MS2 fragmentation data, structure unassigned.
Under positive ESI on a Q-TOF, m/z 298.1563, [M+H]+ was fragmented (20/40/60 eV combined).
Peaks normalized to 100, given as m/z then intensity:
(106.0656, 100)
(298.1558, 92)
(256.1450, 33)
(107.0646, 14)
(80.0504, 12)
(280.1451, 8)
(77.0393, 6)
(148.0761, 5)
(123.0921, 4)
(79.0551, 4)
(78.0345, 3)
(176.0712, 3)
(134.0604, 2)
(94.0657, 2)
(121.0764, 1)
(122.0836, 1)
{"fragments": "256.1450 C15H18N3O+, 106.0656 C7H8N+, 80.0504 C5H6N+", "diagnostic_ions": "77.0393 = phenyl", "formula": "C17H19N3O2", "smiles": "c1cnccc1C(C)NC(=O)Cc1ccc(NC(C)=O)cc1", "name": "2-(4-acetamidophenyl)-N-[1-(pyridin-4-yl)ethyl]acetamide"}
